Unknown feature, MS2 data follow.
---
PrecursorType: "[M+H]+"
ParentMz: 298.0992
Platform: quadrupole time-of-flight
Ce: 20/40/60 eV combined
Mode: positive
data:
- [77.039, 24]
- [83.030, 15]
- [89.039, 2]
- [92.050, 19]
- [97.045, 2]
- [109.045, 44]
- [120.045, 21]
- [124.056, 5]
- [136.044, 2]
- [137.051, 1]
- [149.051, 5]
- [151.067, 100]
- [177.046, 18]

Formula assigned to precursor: C16H13FN3O2+. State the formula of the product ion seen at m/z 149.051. C8H6FN2+. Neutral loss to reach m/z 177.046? C7H7NO. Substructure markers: 109.045 = fluorobenzyl. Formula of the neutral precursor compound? C16H12FN3O2. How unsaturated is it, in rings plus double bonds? 12. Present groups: amide; benzene ring; aryl fluoride. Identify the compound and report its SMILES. Cc1ccc(-c2noc(C(=O)Nc3ccccc3)n2)cc1F.
